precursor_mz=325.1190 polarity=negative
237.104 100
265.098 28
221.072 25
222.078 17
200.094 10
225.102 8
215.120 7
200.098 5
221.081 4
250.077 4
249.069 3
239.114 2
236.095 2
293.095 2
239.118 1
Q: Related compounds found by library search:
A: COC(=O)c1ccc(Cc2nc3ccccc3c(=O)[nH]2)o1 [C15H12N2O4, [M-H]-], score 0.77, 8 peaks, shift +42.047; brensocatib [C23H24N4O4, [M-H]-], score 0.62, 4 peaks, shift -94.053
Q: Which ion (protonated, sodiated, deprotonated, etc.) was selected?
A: [M-H]-
Q: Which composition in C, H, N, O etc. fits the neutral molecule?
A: C18H18N2O4
Q: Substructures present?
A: ester, methoxy, benzene ring, furan, pyrimidine
Q: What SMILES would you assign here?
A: COC(=O)c1ccc(Cc2nc3ccc(C(C)C)cc3c(=O)[nH]2)o1
Q: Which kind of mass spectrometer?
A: Bruker timsTOF Pro 2
Q: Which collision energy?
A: 40 eV
Q: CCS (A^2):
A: 188.8
